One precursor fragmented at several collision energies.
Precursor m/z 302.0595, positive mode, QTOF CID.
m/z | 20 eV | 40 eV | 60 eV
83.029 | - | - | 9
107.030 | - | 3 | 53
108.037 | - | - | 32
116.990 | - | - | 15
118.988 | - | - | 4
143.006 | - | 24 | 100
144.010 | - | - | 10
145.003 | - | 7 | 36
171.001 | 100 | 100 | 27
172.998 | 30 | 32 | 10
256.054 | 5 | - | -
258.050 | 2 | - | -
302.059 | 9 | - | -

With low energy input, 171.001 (C8H5ClFO+) is the prominent product ion; with high energy input, 143.006 (C7H5ClF+) is.
Adduct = [M+H]+
Fragments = 171.001 C8H5ClFO+; 143.006 C7H5ClF+; 108.037 C7H5F+; 107.030 C7H4F+
Formula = C13H13ClFNO4
Smiles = Cc1cc(C(=O)N2CCOC(C(=O)O)C2)c(Cl)cc1F
Name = 4-(2-chloro-4-fluoro-5-methylbenzoyl)morpholine-2-carboxylic acid
